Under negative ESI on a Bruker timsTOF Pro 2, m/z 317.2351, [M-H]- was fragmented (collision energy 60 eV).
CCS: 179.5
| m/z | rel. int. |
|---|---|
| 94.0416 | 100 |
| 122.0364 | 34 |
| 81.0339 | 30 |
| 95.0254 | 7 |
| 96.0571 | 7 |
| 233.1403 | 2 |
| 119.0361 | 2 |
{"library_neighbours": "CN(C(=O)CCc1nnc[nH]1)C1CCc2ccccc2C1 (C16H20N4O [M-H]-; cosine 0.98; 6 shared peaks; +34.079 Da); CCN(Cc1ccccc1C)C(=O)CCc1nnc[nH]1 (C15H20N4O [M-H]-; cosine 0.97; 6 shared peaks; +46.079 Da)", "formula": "C18H30N4O", "fragments": "122.0364 C5H4N3O-; 96.0571 C4H6N3-; 94.0416 C4H4N3-", "name": "N-({[1,1'-bi(cyclohexane)]-1-yl}methyl)-3-(4H-1,2,4-triazol-3-yl)propanamide", "smiles": "C1CCCC(C2(CNC(=O)CCc3nnc[nH]3)CCCCC2)C1"}
